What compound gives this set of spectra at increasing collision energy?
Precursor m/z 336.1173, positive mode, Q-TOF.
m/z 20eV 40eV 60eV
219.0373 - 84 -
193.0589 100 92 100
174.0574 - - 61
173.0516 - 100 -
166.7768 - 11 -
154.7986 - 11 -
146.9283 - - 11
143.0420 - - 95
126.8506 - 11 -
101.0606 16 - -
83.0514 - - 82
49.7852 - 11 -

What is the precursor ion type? [M+H]+. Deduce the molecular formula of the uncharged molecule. C13H16F3N3O4. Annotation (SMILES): FC(F)(F)Cn1cccc(NC(=O)NC2(CO)CCOC2)c1=O.
